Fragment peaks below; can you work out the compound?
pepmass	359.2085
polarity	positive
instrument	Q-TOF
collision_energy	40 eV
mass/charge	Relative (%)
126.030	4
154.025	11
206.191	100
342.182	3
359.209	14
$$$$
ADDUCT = [M+H]+
FORMULA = C19H26N4O3
SMILES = Nc1c(C(=O)N2CCC3(CC2)C2CC4CC(C2)CC3C4)[nH]c(=O)[nH]c1=O
